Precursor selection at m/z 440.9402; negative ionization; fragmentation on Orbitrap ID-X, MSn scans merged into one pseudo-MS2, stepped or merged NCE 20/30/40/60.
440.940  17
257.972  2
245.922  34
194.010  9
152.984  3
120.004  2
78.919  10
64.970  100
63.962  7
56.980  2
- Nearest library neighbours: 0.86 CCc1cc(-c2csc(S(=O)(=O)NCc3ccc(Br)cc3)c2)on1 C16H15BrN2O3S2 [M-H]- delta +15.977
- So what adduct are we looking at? [M-H]-
- Formula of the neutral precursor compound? C16H15BrN2O2S3
- Can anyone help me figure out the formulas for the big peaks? 245.922 C7H5BrNO2S-, 194.010 C9H8NS2-, 78.919 Br-, 64.970 HO2S-, 63.962 O2S-
- Which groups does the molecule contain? sulfonamide, benzene ring, thiophene, thiazole, aryl bromide
- Translate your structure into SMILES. Cc1nc(-c2cc(S(=O)(=O)NCc3ccc(Br)cc3)c(C)s2)cs1
